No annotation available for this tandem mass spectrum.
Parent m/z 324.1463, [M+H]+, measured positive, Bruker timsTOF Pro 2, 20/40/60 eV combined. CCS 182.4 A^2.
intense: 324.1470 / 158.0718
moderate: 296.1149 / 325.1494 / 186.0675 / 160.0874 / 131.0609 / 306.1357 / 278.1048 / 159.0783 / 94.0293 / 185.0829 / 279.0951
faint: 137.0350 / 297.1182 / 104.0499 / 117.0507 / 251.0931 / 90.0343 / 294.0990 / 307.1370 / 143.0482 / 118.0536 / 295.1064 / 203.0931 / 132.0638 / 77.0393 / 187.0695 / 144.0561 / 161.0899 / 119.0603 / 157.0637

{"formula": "C17H17N5O2", "smiles": "CCOc1cccc(NC(=O)c2cncc(-c3cnn(C)c3)c2)n1"}
